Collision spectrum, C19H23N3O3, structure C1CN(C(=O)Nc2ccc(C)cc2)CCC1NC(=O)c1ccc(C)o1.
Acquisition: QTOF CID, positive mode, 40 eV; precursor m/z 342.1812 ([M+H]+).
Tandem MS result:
67.0548=0.02 <C5H7+>; 84.0812=0.11 <C5H10N+>; 106.0653=0.02 <C7H8N+>; 109.0289=1.00 <C6H5O2+>; 126.0555=0.23 <C6H8NO2+>; 235.1085=0.09 <C12H15N2O3+>
